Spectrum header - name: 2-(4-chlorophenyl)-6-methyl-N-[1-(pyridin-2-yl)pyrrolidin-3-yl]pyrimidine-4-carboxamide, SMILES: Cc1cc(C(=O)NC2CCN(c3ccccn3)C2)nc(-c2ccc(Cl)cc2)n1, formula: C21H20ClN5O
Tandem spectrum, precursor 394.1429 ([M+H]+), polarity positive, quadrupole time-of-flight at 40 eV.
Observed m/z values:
(78.034,9)[C5H4N+] (95.061,5)[C5H7N2+] (107.061,38)[C6H7N2+] (118.066,4)[C8H8N+] (119.061,12)[C7H7N2+]
(130.066,4)[C9H8N+] (131.062,3) (132.069,16)[C8H8N2+] (145.076,13)[C9H9N2+] (147.092,100)[C9H11N2+]
(162.103,3)[C9H12N3+] (190.098,51)[C10H12N3O+] (203.037,31)[C11H8ClN2+] (205.053,34)[C11H10ClN2+] (272.095,3)[C15H15ClN3+]
(282.079,3)[C16H13ClN3+] (288.090,3)[C15H15ClN3O+] (300.090,6)[C16H15ClN3O+] (348.101,5)[C19H15ClN5+] (394.143,22)[C21H21ClN5O+]
CCS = 204.7
